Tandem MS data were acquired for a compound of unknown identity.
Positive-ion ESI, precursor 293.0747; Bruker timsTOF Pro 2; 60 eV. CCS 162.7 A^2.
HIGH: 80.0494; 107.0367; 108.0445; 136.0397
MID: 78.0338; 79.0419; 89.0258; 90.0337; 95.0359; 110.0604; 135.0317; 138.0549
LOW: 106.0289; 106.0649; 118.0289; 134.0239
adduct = [M+H]+
formula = C11H11F3N2O4
name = methyl 4-(carbamoylamino)-3-(2,2,2-trifluoroethoxy)benzoate
smiles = COC(=O)c1ccc(NC(N)=O)c(OCC(F)(F)F)c1
